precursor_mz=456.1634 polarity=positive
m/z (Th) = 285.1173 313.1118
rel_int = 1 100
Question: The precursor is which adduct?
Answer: [M+H]+
Question: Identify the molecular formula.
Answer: C21H25N7OS2
Question: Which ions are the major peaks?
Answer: 313.1118 C16H17N4OS+
Question: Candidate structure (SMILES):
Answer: CCCc1nnc(NC(=O)C(CC)Sc2nnc3c4ccccc4n(CCC)c3n2)s1
Question: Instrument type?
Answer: Orbitrap ID-X
Question: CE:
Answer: NCE 20
